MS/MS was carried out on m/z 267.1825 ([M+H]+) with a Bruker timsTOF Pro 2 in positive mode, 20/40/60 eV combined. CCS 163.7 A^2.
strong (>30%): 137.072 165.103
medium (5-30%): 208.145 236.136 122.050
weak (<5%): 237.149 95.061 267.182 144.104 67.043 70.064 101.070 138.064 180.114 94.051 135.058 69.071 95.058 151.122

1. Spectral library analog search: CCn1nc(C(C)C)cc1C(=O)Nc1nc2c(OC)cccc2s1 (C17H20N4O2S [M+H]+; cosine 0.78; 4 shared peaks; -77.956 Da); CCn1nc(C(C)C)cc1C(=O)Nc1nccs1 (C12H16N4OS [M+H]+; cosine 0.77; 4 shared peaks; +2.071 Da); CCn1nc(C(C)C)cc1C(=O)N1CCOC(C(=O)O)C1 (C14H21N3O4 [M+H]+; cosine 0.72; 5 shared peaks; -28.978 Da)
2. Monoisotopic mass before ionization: 266.1743
3. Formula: C13H22N4O2
4. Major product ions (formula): 237.149 C12H19N3O2+; 208.145 C11H18N3O+; 165.103 C9H13N2O+; 137.072 C7H9N2O+; 122.050 C6H6N2O+
5. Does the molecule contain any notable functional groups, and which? amide; pyrazole
6. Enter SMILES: CCn1nc(C(C)C)cc1C(=O)N(C)CC(=O)NC
